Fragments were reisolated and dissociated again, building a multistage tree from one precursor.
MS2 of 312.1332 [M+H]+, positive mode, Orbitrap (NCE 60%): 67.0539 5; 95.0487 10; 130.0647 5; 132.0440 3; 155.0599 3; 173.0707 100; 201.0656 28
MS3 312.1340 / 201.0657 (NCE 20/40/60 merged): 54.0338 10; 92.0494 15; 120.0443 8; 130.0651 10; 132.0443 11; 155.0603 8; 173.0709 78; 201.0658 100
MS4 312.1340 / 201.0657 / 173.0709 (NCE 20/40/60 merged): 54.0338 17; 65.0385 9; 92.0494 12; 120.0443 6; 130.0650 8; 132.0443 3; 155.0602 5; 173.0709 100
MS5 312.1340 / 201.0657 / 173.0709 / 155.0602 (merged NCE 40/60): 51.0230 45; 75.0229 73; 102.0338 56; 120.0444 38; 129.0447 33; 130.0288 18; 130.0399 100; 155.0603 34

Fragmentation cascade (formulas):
C17H18N3O3+, minus C6H9NO gives C11H9N2O2+, minus CO gives C10H9N2O+, minus H2O gives C10H7N2+
Formula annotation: C17H17N3O3
Proposed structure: c1cccc2[nH]c(CCC(=O)NCCc3ccco3)nc(=O)c12
